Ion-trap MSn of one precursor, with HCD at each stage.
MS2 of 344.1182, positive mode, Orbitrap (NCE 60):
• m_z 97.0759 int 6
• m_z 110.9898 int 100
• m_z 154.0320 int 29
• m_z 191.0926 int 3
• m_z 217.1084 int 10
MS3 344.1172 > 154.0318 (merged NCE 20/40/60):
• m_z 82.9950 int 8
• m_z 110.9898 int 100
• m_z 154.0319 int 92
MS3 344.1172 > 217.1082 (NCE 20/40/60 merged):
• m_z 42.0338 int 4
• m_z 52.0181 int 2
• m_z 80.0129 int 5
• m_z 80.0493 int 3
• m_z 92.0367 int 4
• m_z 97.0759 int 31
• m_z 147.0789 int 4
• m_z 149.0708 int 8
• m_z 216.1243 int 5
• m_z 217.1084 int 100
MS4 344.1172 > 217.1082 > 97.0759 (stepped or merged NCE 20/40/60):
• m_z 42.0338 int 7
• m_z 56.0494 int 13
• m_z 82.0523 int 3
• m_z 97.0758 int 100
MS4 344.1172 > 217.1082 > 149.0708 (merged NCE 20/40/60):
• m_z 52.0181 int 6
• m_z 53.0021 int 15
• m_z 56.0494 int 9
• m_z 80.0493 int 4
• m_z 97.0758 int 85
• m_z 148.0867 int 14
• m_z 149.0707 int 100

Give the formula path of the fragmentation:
C16H18N5O2S+ -(C9H10N4O)-> C7H8NOS+
C16H18N5O2S+ -(C5H5NOS)-> C11H13N4O+ -(C6H4N2O)-> C5H9N2+
{"adduct": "[M+H]+", "formula": "C16H17N5O2S", "smiles": "Cc1cc(C)n(-c2ccc(=O)n(CCNC(=O)c3cccs3)n2)n1"}
